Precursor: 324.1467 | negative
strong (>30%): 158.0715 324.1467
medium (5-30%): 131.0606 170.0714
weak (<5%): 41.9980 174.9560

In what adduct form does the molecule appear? [M-H]-
Formulas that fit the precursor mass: C17H19N5O2 (+0.3 ppm), C14H28FNO2S2 (-1.8 ppm), C14H23ClF3N3 (+2.2 ppm), C12H22F3N5S (-2.5 ppm); 15 CHNOPSFCl formulas within 5 ppm
Q: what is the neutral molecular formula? C17H19N5O2
Write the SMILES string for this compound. CC(C)(C)c1cc(NC(=O)c2ccc3nc(C4CC4)cn3n2)on1
MS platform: Orbitrap ID-X
Which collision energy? merged NCE 20/45/60
